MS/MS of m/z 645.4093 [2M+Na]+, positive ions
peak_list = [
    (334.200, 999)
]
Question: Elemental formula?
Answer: C17H29NO4
Question: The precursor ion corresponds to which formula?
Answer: C34H58N2NaO8+
Question: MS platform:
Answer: Bruker timsTOF Pro 2
Question: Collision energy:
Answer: 60 eV
Question: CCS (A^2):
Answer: 269.7
